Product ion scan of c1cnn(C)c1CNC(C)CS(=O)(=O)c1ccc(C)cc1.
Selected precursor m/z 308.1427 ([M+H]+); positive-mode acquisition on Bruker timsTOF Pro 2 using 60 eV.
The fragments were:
68.0497; 4% [C4H6N+] | 83.0608; 6% [C4H7N2+] |
91.0550; 23% [C7H7+] | 95.0610; 100% [C5H7N2+]
